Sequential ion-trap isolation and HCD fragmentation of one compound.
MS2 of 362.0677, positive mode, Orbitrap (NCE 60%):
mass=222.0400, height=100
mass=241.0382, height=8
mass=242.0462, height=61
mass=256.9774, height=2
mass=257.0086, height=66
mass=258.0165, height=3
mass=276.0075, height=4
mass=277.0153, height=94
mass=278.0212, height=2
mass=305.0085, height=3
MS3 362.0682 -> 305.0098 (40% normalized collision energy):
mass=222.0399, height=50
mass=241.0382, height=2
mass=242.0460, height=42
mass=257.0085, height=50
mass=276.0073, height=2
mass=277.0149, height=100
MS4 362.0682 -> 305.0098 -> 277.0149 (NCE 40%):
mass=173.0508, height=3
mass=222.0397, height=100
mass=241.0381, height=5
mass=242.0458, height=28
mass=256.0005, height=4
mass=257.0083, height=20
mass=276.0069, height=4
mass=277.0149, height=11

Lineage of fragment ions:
C15H13ClF4N3O+ -(C3H7N)-> C12H6ClF4N2O+ -(CO)-> C11H6ClF4N2+
{"adduct": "[M+H]+", "formula": "C15H12ClF4N3O", "name": "2-chloro-N-cyclopropyl-4-fluoro-5-[1-methyl-4-(trifluoromethyl)-1H-imidazol-2-yl]benzamide", "smiles": "Cn1cc(C(F)(F)F)nc1-c1cc(C(=O)NC2CC2)c(Cl)cc1F"}
